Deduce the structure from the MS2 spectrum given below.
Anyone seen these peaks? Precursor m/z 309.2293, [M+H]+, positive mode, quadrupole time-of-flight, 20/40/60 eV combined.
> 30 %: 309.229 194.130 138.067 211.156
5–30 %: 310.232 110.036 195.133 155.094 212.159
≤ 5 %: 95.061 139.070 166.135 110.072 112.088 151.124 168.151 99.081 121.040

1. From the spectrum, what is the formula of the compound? C16H28N4O2
2. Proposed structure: CCc1c(NC(=O)NC2(C)CCOCC2)cnn1CC(C)C
